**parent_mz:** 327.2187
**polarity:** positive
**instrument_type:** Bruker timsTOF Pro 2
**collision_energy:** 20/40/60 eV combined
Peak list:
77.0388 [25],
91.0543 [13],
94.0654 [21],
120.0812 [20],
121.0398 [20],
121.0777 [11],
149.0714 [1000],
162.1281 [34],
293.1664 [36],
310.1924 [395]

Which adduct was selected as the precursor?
[M+H]+
Are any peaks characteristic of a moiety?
77.0388 = phenyl
Chemical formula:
C19H26N4O
Structural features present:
amide, primary amine, benzene ring, pyrazole
Name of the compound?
N-{2-amino-2-[4-(propan-2-yl)phenyl]ethyl}-4,5,6,7-tetrahydro-1H-indazole-3-carboxamide
Assigned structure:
CC(C)c1ccc(C(N)CNC(=O)c2n[nH]c3c2CCCC3)cc1
